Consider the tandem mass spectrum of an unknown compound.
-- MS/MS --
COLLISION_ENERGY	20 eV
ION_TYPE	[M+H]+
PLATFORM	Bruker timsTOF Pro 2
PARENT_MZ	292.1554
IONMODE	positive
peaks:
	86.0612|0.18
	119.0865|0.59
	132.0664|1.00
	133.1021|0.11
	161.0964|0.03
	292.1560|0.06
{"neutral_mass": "291.1471", "precursor_ion": "C16H22NO4+", "fragments": "161.0964 C11H13O+, 133.1021 C10H13+, 132.0664 C5H10NO3+, 119.0865 C9H11+, 86.0612 C4H8NO+", "formula": "C16H21NO4", "rdbe": "7", "groups": "carboxylic acid; amide; benzene ring; morpholine", "smiles": "C1(C(=O)O)COCCN1C(=O)CCc1ccc(C)cc1C"}
